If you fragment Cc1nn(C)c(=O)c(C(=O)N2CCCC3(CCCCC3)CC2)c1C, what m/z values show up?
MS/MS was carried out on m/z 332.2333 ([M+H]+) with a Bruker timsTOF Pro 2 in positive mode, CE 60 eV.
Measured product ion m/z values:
[80.0499,30] (C5H6N+)
[92.0498,8] (C6H6N+)
[108.0449,55] (C6H6NO+)
[109.0760,5] (C6H9N2+)
[136.0399,100] (C7H6NO2+)
[137.0718,44] (C7H9N2O+)
[165.0665,60] (C8H9N2O2+)
[168.1752,2] (C11H22N+)
CCS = 180.1
